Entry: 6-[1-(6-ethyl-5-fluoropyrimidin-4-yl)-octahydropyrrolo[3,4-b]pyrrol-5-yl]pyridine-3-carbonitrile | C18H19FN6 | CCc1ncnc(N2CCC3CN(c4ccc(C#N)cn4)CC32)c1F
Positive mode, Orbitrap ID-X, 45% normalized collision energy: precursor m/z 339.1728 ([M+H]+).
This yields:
67.0540:15[C5H7+] 79.0540:17[C6H7+] 120.0555:8[C6H6N3+] 127.0664:10[C6H8FN2+] 132.0555:12[C7H6N3+] 142.0774:16[C6H9FN3+] 154.0774:21[C7H9FN3+] 170.0713:17[C10H8N3+] 192.0932:3[C10H11FN3+] 194.1090:4[C10H13FN3+] 198.1026:100[C12H12N3+] 208.1246:5[C11H15FN3+] 220.1247:59[C12H15FN3+] 226.0501:3 257.0927:3 339.1730:37[C18H20FN6+]
